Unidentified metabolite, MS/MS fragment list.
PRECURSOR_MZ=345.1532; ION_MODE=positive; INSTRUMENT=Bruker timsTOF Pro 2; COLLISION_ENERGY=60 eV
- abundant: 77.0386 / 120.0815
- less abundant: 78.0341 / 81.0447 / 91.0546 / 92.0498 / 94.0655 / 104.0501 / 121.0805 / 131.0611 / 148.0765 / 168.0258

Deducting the [M+H]+ adduct from the precursor gives 345.1532 - 1.0073 = 344.1459 Da.
Accurate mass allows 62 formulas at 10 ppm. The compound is C18H18F2N4O (+3.1 ppm, 11 rings plus double bonds).
The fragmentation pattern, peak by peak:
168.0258 C8H4F2NO+, loss of C10H15N3
91.0546 C7H7+, loss of C11H12F2N4O; benzyl/tropylium
81.0447 C4H5N2+, loss of C14H14F2N2O
77.0386 C6H5+, loss of C12H14F2N4O; phenyl
Confirmed: O=C(c1ccc(N2CCCC2)nn1)N1CCCc2cc(F)c(F)cc21 (C18H18F2N4O).
